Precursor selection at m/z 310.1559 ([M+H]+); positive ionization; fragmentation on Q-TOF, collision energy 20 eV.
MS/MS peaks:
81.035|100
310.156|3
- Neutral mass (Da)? 309.1477
- Formula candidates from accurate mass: C18H19N3O2 (+2.9 ppm), C13H20ClN7 (+5.7 ppm), C13H25FNO4P (-6.1 ppm), C13H19F4N3O (+7.1 ppm), C11H24FN5S2 (+9.4 ppm); 26 CHNOPSFCl formulas within 10 ppm
- Give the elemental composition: C18H19N3O2
- Structure, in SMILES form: Cc1cc(C#N)ccc1C(=O)N1CCN(Cc2ccco2)CC1
- What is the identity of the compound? 4-{4-[(furan-2-yl)methyl]piperazine-1-carbonyl}-3-methylbenzonitrile
